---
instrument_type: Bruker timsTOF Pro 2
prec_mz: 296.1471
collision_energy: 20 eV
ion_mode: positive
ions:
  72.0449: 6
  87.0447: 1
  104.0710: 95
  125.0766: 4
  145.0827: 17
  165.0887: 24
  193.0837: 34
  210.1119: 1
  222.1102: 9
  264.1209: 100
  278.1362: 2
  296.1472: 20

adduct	[M+H]+
neutral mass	295.1395
precursor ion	C13H21F3NO3+
fragments	264.1209 C12H17F3NO2+, 193.0837 C9H12F3O+, 104.0710 C4H10NO2+
neutral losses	CH4O (methanol) to 264.1209
formula	C13H20F3NO3
rdbe	3
groups	ester, amide, methoxy, trifluoromethyl
smiles	C(CC(=O)OC)NC(=O)CC1CCC(C(F)(F)F)CC1
